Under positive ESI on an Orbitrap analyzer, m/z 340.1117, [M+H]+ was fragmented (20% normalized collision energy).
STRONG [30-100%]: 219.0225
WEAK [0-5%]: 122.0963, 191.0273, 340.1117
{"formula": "C18H17N3O2S", "fragments": "219.0225 C10H7N2O2S+, 122.0963 C8H12N+", "smiles": "Cc1cccc(C)c1NC(=O)CSc1nc(=O)c2ccccc2[nH]1"}
